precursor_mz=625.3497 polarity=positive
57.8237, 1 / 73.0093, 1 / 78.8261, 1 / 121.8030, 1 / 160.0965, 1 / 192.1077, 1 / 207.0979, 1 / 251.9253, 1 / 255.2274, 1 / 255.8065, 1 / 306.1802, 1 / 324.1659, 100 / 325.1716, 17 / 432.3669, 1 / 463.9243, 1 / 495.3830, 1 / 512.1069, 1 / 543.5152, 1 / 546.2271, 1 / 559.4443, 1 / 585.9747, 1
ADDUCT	[2M+Na]+
NEUTRAL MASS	301.1790
FORMULA	C17H23N3O2
SMILES	CC1CCC(N(C)C(=O)Cn2c(=O)[nH]c3ccccc32)CC1
NAME	N-methyl-N-(4-methylcyclohexyl)-2-(2-oxo-2,3-dihydro-1H-1,3-benzodiazol-1-yl)acetamide
INSTRUMENT	Bruker timsTOF Pro 2
COLLISION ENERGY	60 eV
CCS	288.0
